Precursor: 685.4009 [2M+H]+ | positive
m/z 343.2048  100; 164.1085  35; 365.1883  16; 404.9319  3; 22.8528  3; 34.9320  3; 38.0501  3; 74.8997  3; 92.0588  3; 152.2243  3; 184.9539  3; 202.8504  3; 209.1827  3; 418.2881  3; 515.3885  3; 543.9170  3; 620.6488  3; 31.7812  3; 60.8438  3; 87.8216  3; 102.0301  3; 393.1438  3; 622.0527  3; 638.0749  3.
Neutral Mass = 342.1977
Formula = C17H30N2O3S
Precursor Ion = C34H61N4O6S2+
Fragments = 343.2048 C17H31N2O3S+, 164.1085 C10H14NO+
Groups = amide; sulfone
Smiles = CCC(CC)(CNC(=O)c1cc(C)n(C(C)C)c1C)S(C)(=O)=O
Instrument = Bruker timsTOF Pro 2
Collision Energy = 20 eV
Ccs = 255.2
